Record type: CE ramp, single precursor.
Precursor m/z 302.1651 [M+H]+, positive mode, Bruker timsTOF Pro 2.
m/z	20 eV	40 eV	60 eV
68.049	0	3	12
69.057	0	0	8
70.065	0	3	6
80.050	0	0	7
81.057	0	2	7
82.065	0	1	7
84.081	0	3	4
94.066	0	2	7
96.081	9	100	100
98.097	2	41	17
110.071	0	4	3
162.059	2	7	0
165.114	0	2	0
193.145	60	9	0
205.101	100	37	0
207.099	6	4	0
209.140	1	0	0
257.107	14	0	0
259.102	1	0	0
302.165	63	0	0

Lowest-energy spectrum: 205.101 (C8H17N2O2S+) on top. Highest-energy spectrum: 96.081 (C6H10N+) on top.
Fragment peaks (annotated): 257.107 C10H17N4O2S+, 205.101 C8H17N2O2S+, 193.145 C10H17N4+, 98.097 C6H12N+, 96.081 C6H10N+, 68.049 C4H6N+. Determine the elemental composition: C12H23N5O2S. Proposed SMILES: CN(C)S(=O)(=O)C1CCCN(Cc2ncnn2CC)C1.
